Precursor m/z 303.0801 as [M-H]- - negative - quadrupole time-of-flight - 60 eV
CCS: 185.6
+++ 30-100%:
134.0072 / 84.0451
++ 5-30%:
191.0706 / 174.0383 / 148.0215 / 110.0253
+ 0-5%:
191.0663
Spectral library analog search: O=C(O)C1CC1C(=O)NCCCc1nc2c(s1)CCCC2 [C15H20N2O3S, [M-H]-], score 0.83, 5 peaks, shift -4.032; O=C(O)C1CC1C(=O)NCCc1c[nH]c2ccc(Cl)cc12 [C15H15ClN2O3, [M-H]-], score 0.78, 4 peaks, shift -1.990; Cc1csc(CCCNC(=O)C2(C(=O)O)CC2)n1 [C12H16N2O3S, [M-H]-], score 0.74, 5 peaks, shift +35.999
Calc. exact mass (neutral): 304.0882
Proposed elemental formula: C15H16N2O3S
What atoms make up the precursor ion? C15H15N2O3S-
Annotate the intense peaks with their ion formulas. 134.0072 C7H4NS-; 110.0253 C5H4NO2-; 84.0451 C4H6NO-
What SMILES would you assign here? O=C(O)C1CC1C(=O)NCCCc1nc2ccccc2s1
